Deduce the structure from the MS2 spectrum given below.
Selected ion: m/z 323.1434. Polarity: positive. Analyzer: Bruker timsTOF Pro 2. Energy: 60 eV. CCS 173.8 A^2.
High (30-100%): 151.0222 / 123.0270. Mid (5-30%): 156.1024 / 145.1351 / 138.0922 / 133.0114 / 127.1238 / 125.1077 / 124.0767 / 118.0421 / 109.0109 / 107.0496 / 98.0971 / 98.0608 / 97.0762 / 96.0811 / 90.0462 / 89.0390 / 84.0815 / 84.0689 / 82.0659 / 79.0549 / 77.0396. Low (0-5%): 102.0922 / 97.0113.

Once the [M+H]+ adduct is accounted for, M = 323.1434 - 1.0073 = 322.1361 Da.
Formula: C16H22N2O3S, +3.1 ppm, RDBE 7 (one of 44 candidates at 10 ppm).
With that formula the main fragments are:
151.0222 C8H7OS+, loss of C8H16N2O2
133.0114 C8H5S+, loss of C8H18N2O3
123.0270 C7H7S+, loss of C9H16N2O3
118.0421 C8H6O+, loss of C8H17N2O2S
107.0496 C7H7O+, loss of C9H16N2O2S
Product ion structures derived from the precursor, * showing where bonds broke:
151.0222 *C1CSc2ccccc2O1
123.0270 *CSc1ccccc1*
Answer: C16H22N2O3S, CC(O)CN1CCN(C(=O)C2CSc3ccccc3O2)CC1
